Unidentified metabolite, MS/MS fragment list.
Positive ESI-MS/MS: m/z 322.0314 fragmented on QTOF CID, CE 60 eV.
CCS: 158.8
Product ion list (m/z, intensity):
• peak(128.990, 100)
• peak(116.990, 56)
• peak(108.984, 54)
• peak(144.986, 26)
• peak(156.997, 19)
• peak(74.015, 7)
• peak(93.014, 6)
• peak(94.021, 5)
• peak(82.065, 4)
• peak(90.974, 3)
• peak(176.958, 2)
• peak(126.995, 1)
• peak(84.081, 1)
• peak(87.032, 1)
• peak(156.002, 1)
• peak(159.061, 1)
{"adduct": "[M+H]+", "formula": "C12H13ClFNO4S", "smiles": "O=S(=O)(c1c(F)cccc1Cl)N1CC(C)C(C(=O)O)C1", "name": "rac-(3R,4R)-1-(2-chloro-6-fluorobenzenesulfonyl)-4-methylpyrrolidine-3-carboxylic acid"}
